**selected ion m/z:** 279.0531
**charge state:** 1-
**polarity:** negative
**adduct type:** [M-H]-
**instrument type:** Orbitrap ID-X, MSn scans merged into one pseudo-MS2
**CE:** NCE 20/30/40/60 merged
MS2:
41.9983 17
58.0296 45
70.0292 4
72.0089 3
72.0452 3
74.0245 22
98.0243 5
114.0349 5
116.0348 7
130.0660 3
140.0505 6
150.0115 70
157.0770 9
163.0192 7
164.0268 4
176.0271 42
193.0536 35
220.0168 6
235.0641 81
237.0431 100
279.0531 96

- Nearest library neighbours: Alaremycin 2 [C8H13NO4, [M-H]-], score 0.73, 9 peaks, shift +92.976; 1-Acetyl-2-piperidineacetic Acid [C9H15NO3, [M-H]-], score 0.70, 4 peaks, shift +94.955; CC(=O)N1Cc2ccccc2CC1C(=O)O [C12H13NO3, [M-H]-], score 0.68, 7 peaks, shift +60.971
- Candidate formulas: C7H14ClN6O2P (-0.2 ppm), C8H13ClF4N2O2 (+0.7 ppm), C9H17ClF3O2P (-1.1 ppm), C14H8N4O3 (+2.6 ppm), C13H13ClN2O3 (-3.9 ppm); 23 CHNOPSFCl formulas within 5 ppm
- Which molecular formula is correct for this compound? C13H13ClN2O3
- Identify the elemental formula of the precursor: C13H12ClN2O3-
- Annotate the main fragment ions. 237.0431 C11H10ClN2O2-; 235.0641 C12H12ClN2O-; 176.0271 C10H7ClN-; 150.0115 C8H5ClN-; 58.0296 C2H4NO-
- List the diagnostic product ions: 74.0245 = glycinate, 41.9983 = cyanate
- Index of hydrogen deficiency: 8
- Write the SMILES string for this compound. CC(=O)NC(Cc1c[nH]c2c(Cl)cccc12)C(=O)O
